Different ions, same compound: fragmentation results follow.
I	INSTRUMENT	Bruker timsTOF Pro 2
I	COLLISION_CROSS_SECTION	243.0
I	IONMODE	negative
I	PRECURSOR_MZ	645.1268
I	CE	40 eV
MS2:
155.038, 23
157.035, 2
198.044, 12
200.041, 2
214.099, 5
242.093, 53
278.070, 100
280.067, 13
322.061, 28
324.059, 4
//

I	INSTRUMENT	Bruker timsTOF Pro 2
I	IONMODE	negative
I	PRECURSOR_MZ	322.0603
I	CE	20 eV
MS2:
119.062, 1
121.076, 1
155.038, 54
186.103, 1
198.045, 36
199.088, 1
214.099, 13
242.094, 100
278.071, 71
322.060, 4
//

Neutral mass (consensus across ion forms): 323.0670 from 645.1268 as [2M-H]-; 323.0676 from 322.0603 as [M-H]-
{"formula": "C14H14ClN3O4", "fragments": "from the [2M-H]- precursor, 322.061 C14H13ClN3O4-, 278.070 C13H13ClN3O2-, 242.093 C13H12N3O2-, 198.044 C8H9ClN3O-, 155.038 C7H8ClN2-", "smiles": "CC(C)c1ncc(Cl)c(C(=O)NCc2ccc(C(=O)O)o2)n1"}
